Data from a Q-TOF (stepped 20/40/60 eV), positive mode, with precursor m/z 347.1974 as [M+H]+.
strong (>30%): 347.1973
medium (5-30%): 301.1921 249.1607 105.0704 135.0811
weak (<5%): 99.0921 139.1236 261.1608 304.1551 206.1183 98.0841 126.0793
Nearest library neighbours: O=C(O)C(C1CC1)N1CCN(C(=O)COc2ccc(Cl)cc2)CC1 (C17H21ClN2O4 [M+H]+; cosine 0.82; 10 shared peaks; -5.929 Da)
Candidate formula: C19H26N2O4
DBE: 8
Tentative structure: Cc1cc(C)cc(OCC(=O)N2CCN(C(C(=O)O)C3CC3)CC2)c1
Proposed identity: 2-cyclopropyl-2-{4-[2-(3,5-dimethylphenoxy)acetyl]piperazin-1-yl}acetic acid
